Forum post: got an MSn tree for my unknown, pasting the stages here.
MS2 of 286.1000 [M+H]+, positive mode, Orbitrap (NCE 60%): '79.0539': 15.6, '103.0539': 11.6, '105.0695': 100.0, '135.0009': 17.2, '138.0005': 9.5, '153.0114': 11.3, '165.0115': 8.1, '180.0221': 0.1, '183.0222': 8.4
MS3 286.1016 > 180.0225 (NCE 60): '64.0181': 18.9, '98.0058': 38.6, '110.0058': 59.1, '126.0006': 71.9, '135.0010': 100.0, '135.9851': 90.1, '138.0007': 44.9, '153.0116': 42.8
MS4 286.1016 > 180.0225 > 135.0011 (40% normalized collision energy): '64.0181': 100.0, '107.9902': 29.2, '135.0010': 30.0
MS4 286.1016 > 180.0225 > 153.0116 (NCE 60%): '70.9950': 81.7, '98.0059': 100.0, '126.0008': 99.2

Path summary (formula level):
C15H16N3OS+ -(C8H10)-> C7H6N3OS+ -(CH3NO)-> C6H3N2S+
C15H16N3OS+ -(C8H10)-> C7H6N3OS+ -(CHN)-> C6H5N2OS+
Which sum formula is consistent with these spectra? C15H15N3OS. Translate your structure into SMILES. CC(NCc1nc(=O)c2sccc2[nH]1)c1ccccc1. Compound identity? 2-{[(1-phenylethyl)amino]methyl}-3H,4H-thieno[3,2-d]pyrimidin-4-one.
